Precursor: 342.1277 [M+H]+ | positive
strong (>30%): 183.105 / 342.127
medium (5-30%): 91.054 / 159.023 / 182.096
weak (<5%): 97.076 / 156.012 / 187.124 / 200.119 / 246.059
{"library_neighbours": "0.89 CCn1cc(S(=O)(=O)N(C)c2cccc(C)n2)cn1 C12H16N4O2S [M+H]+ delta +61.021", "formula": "C18H19N3O2S", "smiles": "Cc1n[nH]c(C)c1S(=O)(=O)Nc1ccccc1Cc1ccccc1", "instrument": "Bruker timsTOF Pro 2", "collision_energy": "20 eV", "ccs": "171.2"}
